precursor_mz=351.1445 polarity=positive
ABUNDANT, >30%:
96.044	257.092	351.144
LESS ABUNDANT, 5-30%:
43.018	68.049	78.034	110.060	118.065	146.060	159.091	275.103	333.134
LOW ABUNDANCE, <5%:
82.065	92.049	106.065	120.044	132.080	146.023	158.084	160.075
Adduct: [M+H]+
Neutral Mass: 350.1379
Formula: C19H18N4O3
Rdbe: 13
Smiles: Cc1noc(C)c1CC(=O)Nc1cccc(C(=O)Nc2ccccn2)c1
Name: 3-[2-(3,5-dimethyl-1,2-oxazol-4-yl)acetamido]-N-(pyridin-2-yl)benzamide
Instrument: Orbitrap ID-X
Collision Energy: NCE 20/30/60 merged
